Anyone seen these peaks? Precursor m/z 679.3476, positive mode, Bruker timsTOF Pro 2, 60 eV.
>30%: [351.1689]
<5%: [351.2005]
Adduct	[2M+Na]+
Formula	C19H24N2O3
